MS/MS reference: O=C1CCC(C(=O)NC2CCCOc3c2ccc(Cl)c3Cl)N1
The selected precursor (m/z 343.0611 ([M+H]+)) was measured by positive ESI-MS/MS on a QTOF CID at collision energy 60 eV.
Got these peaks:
strong (>30%): 145.065 [C10H9O+]
medium (5-30%): 180.035 179.026 [C10H8ClO+] 174.972 [C7H5Cl2O+] 165.011 [C9H6ClO+] 158.977 [C7H5Cl2+] 151.032 [C9H8Cl+] 144.058 127.055 117.070 116.062 115.055 111.001 [C6H4Cl+] 84.045 [C4H6NO+]
weak (<5%): 126.048 124.008 [C7H5Cl+] 91.055 [C7H7+]
CCS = 179.3
